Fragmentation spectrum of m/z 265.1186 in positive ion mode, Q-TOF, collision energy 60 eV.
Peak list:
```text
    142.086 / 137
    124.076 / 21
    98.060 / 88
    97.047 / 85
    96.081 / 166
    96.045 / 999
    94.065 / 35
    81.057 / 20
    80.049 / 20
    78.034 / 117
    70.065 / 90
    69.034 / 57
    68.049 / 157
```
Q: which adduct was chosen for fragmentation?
[M+H]+
What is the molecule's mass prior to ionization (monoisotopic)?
264.1110
Annotate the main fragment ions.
142.086 C7H12NO2+; 98.060 C5H8NO+; 96.081 C6H10N+; 96.045 C5H6NO+; 78.034 C5H4N+; 70.065 C4H8N+; 69.034 C4H5O+; 68.049 C4H6N+
What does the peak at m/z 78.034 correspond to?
C5H4N+
The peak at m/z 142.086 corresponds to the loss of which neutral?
C6H5NO2
Write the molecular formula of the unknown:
C13H16N2O4
Sum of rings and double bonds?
7
Annotated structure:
CC(Oc1cccnc1)C(=O)N1CCC(C(=O)O)C1
Any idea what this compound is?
1-[2-(pyridin-3-yloxy)propanoyl]pyrrolidine-3-carboxylic acid
